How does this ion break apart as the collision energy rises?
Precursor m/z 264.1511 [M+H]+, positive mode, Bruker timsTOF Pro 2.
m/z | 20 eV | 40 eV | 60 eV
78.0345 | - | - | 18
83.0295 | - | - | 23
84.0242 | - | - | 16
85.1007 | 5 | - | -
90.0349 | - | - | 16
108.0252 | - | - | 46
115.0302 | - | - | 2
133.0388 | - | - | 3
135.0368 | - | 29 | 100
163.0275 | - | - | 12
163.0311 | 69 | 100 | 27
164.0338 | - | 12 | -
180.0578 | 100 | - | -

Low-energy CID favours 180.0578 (C8H7FN3O+), whereas high-energy CID favours 135.0368 (C7H4FN2+).
FRAGMENTS	180.0578 C8H7FN3O+, 163.0311 C8H4FN2O+, 135.0368 C7H4FN2+
FORMULA	C14H18FN3O
SMILES	CCC(C)(CC)NC(=O)c1nc2ccccn2c1F
